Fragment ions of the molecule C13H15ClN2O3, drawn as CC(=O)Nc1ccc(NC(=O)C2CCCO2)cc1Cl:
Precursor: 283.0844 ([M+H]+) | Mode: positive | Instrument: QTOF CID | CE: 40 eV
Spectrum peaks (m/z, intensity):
|| m/z || height || Annotation ||
|| 71.0492 || 100 || C4H7O+ ||
|| 108.0686 || 86 ||  ||
|| 141.0221 || 74 || C6H6ClN2+ ||
|| 150.0789 || 67 || C8H10N2O+ ||
|| 107.0610 || 44 || C6H7N2+ ||
|| 185.0484 || 33 || C8H10ClN2O+ ||
|| 149.0718 || 31 || C8H9N2O+ ||
|| 143.0371 || 23 || C6H8ClN2+ ||
|| 80.0491 || 9 || C5H6N+ ||
|| 153.0222 || 5 || C7H6ClN2+ ||
|| 195.0336 || 3 || C9H8ClN2O+ ||
|| 187.0861 || 3 ||  ||
|| 187.0540 || 3 ||  ||
CCS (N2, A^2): 168.0
